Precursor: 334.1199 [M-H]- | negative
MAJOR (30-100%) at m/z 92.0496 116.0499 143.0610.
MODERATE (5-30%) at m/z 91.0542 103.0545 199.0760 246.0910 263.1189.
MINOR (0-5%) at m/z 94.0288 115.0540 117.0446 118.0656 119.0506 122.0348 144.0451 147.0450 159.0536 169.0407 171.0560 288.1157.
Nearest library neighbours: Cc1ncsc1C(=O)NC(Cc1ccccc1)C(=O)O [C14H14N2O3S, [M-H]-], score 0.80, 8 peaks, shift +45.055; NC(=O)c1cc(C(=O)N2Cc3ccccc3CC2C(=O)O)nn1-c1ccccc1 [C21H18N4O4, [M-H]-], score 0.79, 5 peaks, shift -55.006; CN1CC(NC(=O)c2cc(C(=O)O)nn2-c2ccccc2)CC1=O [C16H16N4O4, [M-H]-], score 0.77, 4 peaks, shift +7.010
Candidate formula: C19H17N3O3
Which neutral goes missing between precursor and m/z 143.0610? C10H9NO3
In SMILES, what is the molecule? N(C(=O)c1cnn(-c2ccccc2)c1)C(Cc1ccccc1)C(=O)O
Proposed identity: (2S)-3-phenyl-2-[(1-phenyl-1H-pyrazol-4-yl)formamido]propanoic acid
MS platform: Bruker timsTOF Pro 2
CE: 40 eV
Collision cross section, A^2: 187.7
